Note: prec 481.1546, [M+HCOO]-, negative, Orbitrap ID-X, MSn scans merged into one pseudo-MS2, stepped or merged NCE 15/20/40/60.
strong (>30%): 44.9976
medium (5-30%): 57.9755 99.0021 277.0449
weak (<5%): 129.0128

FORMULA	C20H25FN4O4S
PRECURSOR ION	C21H26FN4O6S-
FRAGMENTS	277.0449 C13H10FN2O2S-, 57.9755 CNS-, 44.9976 CHO2-
RDBE	10
SMILES	CCOC(=O)N1CCN(C(=O)CSc2ncc(CO)n2Cc2ccc(F)cc2)CC1
